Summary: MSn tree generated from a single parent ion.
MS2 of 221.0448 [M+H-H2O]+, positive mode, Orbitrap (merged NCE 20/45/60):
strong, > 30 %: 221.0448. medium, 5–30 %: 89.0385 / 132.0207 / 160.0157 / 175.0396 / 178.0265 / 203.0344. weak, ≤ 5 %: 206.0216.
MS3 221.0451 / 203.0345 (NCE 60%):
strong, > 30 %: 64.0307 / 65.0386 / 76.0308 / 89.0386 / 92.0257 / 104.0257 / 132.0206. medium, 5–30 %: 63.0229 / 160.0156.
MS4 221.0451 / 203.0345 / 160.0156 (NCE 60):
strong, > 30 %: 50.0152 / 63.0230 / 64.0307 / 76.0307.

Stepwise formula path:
C11H9O5+, minus H2O gives C11H7O4+, minus C2H3O gives C9H4O3+
From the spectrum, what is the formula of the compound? C11H10O6
Give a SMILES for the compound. COc1cc2c(c(O)c1C(=O)O)C(=O)OCC2
